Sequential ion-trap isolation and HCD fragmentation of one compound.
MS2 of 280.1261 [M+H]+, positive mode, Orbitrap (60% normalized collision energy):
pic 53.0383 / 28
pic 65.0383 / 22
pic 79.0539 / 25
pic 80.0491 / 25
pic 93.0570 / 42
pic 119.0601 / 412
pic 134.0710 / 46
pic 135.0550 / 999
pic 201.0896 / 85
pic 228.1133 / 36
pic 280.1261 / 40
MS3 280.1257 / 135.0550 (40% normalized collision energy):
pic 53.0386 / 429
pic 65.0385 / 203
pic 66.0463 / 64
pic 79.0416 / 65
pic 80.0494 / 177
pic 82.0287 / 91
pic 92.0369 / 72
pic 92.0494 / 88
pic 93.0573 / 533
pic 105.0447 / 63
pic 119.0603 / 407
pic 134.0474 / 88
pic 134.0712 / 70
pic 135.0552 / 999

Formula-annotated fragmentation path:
C14H16F2N3O+, minus C7H9F2N gives C7H7N2O+
formula	C14H15F2N3O
smiles	Cc1cncc(-c2noc(C3(C(F)F)CCCC3)n2)c1
